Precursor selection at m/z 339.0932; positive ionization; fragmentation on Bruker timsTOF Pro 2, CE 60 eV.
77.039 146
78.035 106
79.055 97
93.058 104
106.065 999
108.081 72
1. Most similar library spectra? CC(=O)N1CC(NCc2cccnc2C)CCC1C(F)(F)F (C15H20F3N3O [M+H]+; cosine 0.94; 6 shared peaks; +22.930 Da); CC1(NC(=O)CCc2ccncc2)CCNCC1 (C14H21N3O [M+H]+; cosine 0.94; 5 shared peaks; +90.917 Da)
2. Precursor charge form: [M+H]+
3. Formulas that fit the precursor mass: C16H19ClN2O2S (+1.0 ppm), C12H17F2N2O5P (+4.8 ppm), C12H15ClN8S (+9.0 ppm); 101 CHNOPSFCl formulas within 10 ppm
4. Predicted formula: C16H19ClN2O2S
5. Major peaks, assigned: 108.081 C7H10N+, 106.065 C7H8N+, 93.058 C6H7N+, 78.035 C5H4N+, 77.039 C6H5+
6. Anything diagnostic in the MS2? 77.039 = phenyl
7. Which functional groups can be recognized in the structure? sulfone; secondary amine; benzene ring; pyridine; aryl chloride
8. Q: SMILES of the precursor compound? CCS(=O)(=O)c1cc(Cl)cc(CNCc2cccnc2C)c1
